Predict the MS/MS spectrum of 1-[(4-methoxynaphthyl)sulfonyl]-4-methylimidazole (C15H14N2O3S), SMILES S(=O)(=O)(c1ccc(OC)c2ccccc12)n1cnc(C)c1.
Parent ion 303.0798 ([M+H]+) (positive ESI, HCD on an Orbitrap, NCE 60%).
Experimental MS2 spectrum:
46.0649 : 2; 84.0439 : 2; 114.0460 : 7; 115.0538 : 5; 117.0694 : 7; 127.0537 : 8; 128.0616 : 25; 129.0694 : 6; 130.0408 : 5; 132.0565 : 4; 142.0408 : 53; 145.0643 : 88; 155.0598 : 39; 157.0643 : 43; 173.0593 : 100; 175.0750 : 86
